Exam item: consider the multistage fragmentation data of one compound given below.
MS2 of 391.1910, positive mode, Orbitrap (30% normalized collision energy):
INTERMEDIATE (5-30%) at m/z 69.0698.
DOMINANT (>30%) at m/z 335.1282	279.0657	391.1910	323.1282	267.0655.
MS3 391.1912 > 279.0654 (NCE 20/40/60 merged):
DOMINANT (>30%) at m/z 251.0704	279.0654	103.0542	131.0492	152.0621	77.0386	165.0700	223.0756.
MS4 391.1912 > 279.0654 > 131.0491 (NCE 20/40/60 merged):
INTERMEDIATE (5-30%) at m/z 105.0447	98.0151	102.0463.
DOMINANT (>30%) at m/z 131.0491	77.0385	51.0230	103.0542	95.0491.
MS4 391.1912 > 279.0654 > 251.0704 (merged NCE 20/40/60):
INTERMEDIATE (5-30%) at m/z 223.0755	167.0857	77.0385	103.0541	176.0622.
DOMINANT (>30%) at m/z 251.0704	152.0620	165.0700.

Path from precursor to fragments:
C25H27O4+ -(C8H16)-> C17H11O4+ -(C8H4O3)-> C9H7O+
C25H27O4+ -(C8H16)-> C17H11O4+ -(CO)-> C16H11O3+
1. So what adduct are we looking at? [M+H]+
2. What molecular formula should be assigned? C25H26O4
3. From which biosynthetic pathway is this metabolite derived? Shikimates and Phenylpropanoids > Isoflavonoids > Isoflavones
4. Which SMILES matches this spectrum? CC(C)=CCc1cc(-c2coc3c(CC=C(C)C)c(O)ccc3c2=O)ccc1O
5. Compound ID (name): Erysubin f
